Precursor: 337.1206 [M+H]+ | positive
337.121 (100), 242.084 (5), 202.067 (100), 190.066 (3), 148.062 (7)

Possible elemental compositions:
C17H13FN6O (-0.5 ppm), C12H24F3O3PS (-0.8 ppm), C19H17ClN4 (-2.5 ppm), C8H20Cl2F2N8 (-6.8 ppm); 77 CHNOPSFCl formulas within 10 ppm
Formula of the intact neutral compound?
C17H13FN6O
Main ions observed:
242.084 C12H9FN5+; 202.067 C12H9FNO+; 148.062 C6H6N5+
Annotated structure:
Fc1cc(CNc2ncnc3nc[nH]c23)ccc1Oc1cccnc1
Identify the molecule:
N-{[3-fluoro-4-(pyridin-3-yloxy)phenyl]methyl}-7H-purin-6-amine
Instrument:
Bruker timsTOF Pro 2
CE:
20 eV
CCS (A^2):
180.5
